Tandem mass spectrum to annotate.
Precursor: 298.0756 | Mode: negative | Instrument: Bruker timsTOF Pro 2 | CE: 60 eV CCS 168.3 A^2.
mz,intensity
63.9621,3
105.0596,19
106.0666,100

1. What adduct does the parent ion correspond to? [M-H]-
2. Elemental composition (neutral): C13H17NO5S
3. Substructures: carboxylic acid, methoxy, aniline nitrogen, sulfonamide, benzene ring
4. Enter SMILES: c1c(C)cc(NS(=O)(=O)C2(COC)CC2)cc1C(=O)O
5. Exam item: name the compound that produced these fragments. 3-[1-(methoxymethyl)cyclopropanesulfonamido]-5-methylbenzoic acid
